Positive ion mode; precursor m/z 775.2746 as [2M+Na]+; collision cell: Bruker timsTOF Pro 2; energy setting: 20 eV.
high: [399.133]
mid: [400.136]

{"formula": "C22H20N2O4"}
